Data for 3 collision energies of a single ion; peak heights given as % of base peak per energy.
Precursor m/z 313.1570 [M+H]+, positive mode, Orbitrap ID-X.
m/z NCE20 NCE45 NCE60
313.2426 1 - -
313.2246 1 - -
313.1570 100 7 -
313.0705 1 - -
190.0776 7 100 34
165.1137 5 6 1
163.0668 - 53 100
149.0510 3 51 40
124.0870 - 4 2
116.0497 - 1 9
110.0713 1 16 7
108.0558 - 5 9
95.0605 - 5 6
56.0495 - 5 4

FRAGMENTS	190.0776 C10H9FN3+, 149.0510 C8H6FN2+, 110.0713 C5H8N3+
FORMULA	C16H17FN6
SMILES	n1(C)cc(N2CCN(c3ncnc4c(F)cccc34)CC2)cn1
NAME	8-fluoro-4-[4-(1-methyl-1H-pyrazol-4-yl)piperazin-1-yl]quinazoline
